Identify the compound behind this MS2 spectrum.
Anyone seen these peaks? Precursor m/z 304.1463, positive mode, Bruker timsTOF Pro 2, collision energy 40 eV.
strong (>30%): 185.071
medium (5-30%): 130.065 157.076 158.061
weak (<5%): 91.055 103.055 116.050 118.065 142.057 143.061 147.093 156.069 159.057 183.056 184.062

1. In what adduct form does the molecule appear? [M+H]+
2. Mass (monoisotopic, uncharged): 303.1383
3. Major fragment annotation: 185.071 C11H9N2O+, 157.076 C10H9N2+
4. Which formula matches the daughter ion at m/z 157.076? C10H9N2+
5. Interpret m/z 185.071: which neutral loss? C5H10FNO
6. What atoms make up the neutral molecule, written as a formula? C16H18FN3O2
7. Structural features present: amide, benzene ring, morpholine, pyrazole
8. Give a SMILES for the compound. Cc1ccccc1-n1cc(C(=O)N2CCOC(CF)C2)cn1
